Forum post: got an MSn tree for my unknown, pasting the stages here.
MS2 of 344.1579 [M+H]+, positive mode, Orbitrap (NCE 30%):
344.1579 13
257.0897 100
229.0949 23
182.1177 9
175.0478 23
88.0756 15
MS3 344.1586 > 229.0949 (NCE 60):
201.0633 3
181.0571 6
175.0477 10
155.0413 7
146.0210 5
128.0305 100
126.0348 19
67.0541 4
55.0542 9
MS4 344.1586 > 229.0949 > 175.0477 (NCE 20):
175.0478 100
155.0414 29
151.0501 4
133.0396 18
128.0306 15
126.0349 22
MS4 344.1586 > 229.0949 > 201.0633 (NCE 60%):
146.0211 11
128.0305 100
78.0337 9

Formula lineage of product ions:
C16H21F3N3O2+ -(C5H9NO2)-> C11H12F3N2+ -(C4H6)-> C7H6F3N2+
C16H21F3N3O2+ -(C5H9NO2)-> C11H12F3N2+ -(C2H4)-> C9H8F3N2+
Which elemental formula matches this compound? C16H20F3N3O2
Candidate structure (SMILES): FC(F)(F)c1cccnc1N1CCC(C(=O)N2CCOCC2)CC1
